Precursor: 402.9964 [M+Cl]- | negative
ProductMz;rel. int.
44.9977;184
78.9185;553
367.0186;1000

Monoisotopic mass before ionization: 368.0273
Formula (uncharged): C17H13BrN4O
Formula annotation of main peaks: 367.0186 C17H12BrN4O-, 78.9185 Br-
What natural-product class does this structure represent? Alkaloids > Anthranilic acid alkaloids > Acridone alkaloids
Which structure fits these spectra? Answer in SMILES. C=CC(=O)Nc1ccc2ncnc(Nc3cccc(Br)c3)c2c1
Instrument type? Orbitrap ID-X, MSn scans merged into one pseudo-MS2
Energy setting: NCE 15/20/40/60 merged
